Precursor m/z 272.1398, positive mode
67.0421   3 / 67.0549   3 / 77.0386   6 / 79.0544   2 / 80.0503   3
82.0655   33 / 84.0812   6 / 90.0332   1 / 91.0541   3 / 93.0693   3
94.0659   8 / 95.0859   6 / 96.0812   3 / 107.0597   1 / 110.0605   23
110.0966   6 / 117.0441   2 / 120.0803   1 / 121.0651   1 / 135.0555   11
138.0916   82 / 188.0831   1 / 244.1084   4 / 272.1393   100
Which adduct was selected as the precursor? [M+H-H2O]+
Formula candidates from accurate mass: C8H19N9OS (-0.8 ppm), C15H19N3O3 (+1.5 ppm), C8H16FN9O2 (+6.9 ppm), C13H18F3N3O (+10.0 ppm); 19 CHNOPSFCl formulas within 10 ppm
Candidate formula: C15H19N3O3
Formula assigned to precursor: C15H18N3O2+
Hallmark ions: 84.0812 = tetrahydropyridinium (piperidine type)
SMILES: Cc1ccc(C(=O)NC2CCC(=O)NC23CCC3)c(=O)[nH]1
Which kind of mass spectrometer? Bruker timsTOF Pro 2
Which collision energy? stepped 20/40/60 eV
CCS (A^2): 159.9
